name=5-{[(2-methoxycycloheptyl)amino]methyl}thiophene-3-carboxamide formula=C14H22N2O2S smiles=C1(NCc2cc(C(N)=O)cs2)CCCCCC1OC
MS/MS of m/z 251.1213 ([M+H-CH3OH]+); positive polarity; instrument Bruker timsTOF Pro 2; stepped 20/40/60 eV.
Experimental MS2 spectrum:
- high: 140.017 [C6H6NOS+]
- mid: 251.120 [C13H19N2OS+] 113.006 [C5H5OS+] 112.020 97.010 [C5H5S+] 79.053 [C6H7+]
- low: 94.995 [C5H3S+]
CCS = 162.5
